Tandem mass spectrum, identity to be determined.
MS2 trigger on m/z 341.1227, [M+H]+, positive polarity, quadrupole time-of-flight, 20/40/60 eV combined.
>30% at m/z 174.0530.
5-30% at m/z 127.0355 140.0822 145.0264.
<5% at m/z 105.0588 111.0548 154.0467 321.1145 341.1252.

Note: [M+H]+ assumed; M = 341.1227 - 1.0073 = 340.1154 Da.
Mass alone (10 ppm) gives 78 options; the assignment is C15H15F3N4O2, error +2.1 ppm, RDBE 9.
Consistent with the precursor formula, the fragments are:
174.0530 C8H7F3N+, loss of C7H9N3O2
154.0467 C8H6F2N+, loss of C7H10FN3O2
145.0264 C7H4F3+, loss of C8H12N4O2
140.0822 C6H10N3O+, loss of C9H6F3NO
127.0355 C7H5F2+, loss of C8H11FN4O2
111.0548 C5H7N2O+, loss of C10H9F3N2O
Fragment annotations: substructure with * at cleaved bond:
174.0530 *CNc1cccc(C(F)(F)F)c1
145.0264 *c1cccc(C(F)(F)F)c1
140.0822 *NCc1nc(C2CC2)no1
111.0548 *c1nc(C2CC2)no1
Our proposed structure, n1c(C2CC2)noc1CNC(=O)CNc1cccc(C(F)(F)F)c1, matches the formula C15H15F3N4O2.
